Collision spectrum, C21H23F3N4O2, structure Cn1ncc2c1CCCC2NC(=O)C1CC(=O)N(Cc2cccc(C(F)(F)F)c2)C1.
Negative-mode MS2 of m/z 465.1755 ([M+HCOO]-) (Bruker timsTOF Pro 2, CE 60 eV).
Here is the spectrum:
70.0299:10[C3H4NO-] 97.0169:7 98.0250:100[C4H4NO2-] 110.0245:3[C5H4NO2-] 145.0251:4 159.0438:4[C8H6F3-] 200.0327:2[C9H5F3NO-] 204.1137:3[C11H14N3O-] 232.1091:49[C12H14N3O2-] 256.0594:7[C12H9F3NO2-] 285.0847:2
